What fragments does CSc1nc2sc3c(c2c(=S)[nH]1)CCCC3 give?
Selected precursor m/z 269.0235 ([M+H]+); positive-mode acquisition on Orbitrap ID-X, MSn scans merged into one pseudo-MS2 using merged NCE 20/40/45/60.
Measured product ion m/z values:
<pre>
134.0059; I=19.7
191.9811; I=57.3 (C8H4N2S2+)
220.0125; I=49.1 (C10H8N2S2+)
221.0203; I=51.4 (C10H9N2S2+)
235.0359; I=36.1
269.0236; I=100.0 (C11H13N2S3+)
</pre>
